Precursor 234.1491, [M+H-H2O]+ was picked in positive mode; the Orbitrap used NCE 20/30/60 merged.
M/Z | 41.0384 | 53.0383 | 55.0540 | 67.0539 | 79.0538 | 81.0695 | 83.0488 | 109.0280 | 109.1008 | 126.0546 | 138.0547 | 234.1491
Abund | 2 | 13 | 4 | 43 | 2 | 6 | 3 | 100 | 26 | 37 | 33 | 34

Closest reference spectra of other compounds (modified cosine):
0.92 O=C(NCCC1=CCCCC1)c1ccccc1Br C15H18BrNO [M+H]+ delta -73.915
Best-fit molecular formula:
C14H21NO3
Major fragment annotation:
126.0546 C6H8NO2+, 109.0280 C6H5O2+, 67.0539 C5H7+
Please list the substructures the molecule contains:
amide, alcohol, furan
Give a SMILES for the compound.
Cc1ccc(C(=O)NCC2(O)CCCCCC2)o1
